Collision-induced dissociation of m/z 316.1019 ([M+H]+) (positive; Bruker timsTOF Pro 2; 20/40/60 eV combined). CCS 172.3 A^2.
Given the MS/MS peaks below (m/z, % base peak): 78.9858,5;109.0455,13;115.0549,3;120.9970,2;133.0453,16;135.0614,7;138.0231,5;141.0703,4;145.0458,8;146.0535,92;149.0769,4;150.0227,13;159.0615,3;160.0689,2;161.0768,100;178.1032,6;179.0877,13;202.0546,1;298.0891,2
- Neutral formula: C14H18FNO4S
- Elucidated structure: c1(C2OCCC2CNC(=O)CS(C)(=O)=O)ccc(F)cc1
